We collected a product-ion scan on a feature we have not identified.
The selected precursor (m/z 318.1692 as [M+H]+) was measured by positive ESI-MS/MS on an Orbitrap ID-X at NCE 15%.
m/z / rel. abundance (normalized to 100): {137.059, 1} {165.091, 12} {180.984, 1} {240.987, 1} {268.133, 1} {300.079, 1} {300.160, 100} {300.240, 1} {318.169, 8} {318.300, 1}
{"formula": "C18H23NO4", "groups": "lactam; alcohol; methoxy; benzene ring", "smiles": "COc1ccc(CCN2C(=O)C3=C(CCCC3)C2O)cc1OC"}
